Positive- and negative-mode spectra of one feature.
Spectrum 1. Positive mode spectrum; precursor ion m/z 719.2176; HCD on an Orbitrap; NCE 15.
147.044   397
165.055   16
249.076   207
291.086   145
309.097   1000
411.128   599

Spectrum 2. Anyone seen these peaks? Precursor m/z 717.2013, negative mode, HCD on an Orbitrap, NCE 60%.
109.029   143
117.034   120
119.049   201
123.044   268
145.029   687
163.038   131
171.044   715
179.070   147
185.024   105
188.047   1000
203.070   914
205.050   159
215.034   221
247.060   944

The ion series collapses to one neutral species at 718.2103 from 719.2176 as [M+H]+, 718.2086 from 717.2013 as [M-H]-.
Question: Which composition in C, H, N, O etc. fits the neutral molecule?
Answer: C34H38O17
Question: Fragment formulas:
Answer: from the [M-H]- precursor, 247.060 C13H11O5-; 203.070 C12H11O3-; 188.047 C11H8O3-; 171.044 C11H7O2-; 145.029 C9H5O2-
Question: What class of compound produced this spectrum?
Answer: Organic oxygen compounds > Organooxygen compounds
Question: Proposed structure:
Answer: COc1cc(-c2c(C)cc(OC3OC(CO)C(O)C(O)C3O)cc2OC2OC(CO)C(O)C(O)C2OC(=O)C=Cc2ccc(O)cc2)oc(=O)c1
Question: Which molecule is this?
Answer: Aloenin B
Question: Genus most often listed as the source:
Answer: Aloe
